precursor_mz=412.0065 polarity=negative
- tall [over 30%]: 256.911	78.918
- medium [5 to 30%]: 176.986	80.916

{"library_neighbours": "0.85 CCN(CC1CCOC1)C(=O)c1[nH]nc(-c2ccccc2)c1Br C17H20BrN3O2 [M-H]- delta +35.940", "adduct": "[M-H]-", "formula": "C16H17BrClN3O3", "fragments": "256.911 C8H3BrClN2O-, 176.986 C8H2ClN2O-, 78.918 Br-", "class": "Diazanaphthalenes / Benzodiazines", "np_class": "Alkaloids; Anthranilic acid alkaloids; Quinazoline alkaloids", "groups": "ketone; alcohol; secondary amine; benzene ring; piperidine; pyrimidine; aryl chloride", "smiles": "O=C(CC1NCCCC1O)Cn1cnc2cc(Br)c(Cl)cc2c1=O", "name": "Halofuginone", "reported_from": "Hydrangea febrifuga", "instrument": "Orbitrap ID-X", "collision_energy": "NCE 60%"}
